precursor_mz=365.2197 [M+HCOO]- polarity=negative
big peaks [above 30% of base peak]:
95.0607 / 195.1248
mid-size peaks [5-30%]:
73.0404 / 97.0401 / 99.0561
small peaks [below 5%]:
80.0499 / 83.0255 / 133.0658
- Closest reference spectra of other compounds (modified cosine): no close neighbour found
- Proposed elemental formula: C17H28N4O2
- Can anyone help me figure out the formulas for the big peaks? 195.1248 C9H15N4O-; 97.0401 C4H5N2O-; 95.0607 C5H7N2-
- Detected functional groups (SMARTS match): amide; pyrazole
- 2D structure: Cc1c(C(C)NC(=O)CNC(=O)CC2CCCCC2)cnn1C
- Instrument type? Bruker timsTOF Pro 2
- Collision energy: 60 eV
- CCS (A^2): 189.9
